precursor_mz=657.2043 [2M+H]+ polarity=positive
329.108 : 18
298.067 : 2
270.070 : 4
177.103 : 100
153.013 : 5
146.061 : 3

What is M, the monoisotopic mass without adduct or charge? 328.0994
Which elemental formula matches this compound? C16H16N4O2S
Formula, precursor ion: C32H33N8O4S2+
Structure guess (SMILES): CNC(=O)Cc1ccc(NCc2nc(-c3cccs3)no2)cc1
Proposed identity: N-methyl-2-[4-({[3-(thiophen-2-yl)-1,2,4-oxadiazol-5-yl]methyl}amino)phenyl]acetamide
Instrument: Bruker timsTOF Pro 2
Collision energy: 40 eV
CCS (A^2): 238.6
